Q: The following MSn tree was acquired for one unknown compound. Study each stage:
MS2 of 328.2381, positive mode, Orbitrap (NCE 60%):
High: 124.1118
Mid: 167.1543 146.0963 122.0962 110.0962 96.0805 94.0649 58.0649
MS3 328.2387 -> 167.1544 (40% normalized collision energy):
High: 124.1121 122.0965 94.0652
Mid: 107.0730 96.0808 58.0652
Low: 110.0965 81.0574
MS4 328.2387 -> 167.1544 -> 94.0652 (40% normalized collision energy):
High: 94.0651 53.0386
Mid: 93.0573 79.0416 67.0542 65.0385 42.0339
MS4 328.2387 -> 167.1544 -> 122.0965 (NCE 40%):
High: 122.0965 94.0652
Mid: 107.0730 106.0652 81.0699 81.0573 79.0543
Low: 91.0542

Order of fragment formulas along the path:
C20H30N3O+ -(C10H11NO)-> C10H19N2+ -(C4H11N)-> C6H8N+
C20H30N3O+ -(C10H11NO)-> C10H19N2+ -(C2H7N)-> C8H12N+
{"adduct": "[M+H]+", "formula": "C20H29N3O", "smiles": "CN1CCCC2(CCN(CC(=O)Nc3ccc4c(c3)CCC4)C2)C1"}
